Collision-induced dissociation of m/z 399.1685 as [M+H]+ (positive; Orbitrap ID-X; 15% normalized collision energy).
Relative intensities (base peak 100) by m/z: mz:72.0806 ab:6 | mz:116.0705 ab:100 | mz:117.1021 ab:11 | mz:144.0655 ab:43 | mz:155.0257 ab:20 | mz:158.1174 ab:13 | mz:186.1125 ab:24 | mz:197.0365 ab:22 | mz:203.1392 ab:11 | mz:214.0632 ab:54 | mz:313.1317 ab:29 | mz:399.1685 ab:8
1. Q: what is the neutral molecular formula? C19H27ClN2O5
2. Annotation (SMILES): COC(=O)CC(NC(=O)C(NC(=O)OC(C)C)C(C)C)c1ccc(Cl)cc1
3. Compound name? (S,S)-Valifenalate
